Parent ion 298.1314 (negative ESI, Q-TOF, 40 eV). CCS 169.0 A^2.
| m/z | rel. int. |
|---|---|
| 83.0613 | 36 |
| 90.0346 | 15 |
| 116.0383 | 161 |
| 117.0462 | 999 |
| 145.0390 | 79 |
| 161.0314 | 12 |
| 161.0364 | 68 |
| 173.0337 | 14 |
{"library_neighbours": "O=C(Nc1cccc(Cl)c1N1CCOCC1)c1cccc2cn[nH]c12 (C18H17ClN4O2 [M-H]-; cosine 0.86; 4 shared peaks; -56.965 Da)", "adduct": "[M-H]-", "neutral_mass": "299.1382", "formula": "C15H17N5O2", "fragments": "161.0364 C8H5N2O2-; 145.0390 C8H5N2O-; 117.0462 C7H5N2-; 116.0383 C7H4N2-", "smiles": "CCCn1c(C)nnc1COC(=O)c1cccc2cn[nH]c12", "name": "(5-methyl-4-propyl-4H-1,2,4-triazol-3-yl)methyl 1H-indazole-7-carboxylate"}
